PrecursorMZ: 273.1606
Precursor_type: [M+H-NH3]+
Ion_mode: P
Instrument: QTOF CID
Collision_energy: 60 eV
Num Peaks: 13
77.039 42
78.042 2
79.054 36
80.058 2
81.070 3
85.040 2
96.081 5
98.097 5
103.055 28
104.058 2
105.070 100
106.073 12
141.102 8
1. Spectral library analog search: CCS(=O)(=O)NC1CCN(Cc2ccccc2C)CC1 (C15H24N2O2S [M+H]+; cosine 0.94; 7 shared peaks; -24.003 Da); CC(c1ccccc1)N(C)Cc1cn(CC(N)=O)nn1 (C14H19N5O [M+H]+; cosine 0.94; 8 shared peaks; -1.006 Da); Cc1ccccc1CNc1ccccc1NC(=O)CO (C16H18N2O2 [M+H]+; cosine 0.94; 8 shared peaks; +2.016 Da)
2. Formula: C16H23N3O2
3. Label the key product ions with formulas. 105.070 C8H9+, 79.054 C6H7+, 77.039 C6H5+
4. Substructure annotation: amide, urea, benzene ring, piperidine
5. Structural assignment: c1ccc(C)cc1CC(=O)N1CCCCC1CNC(N)=O
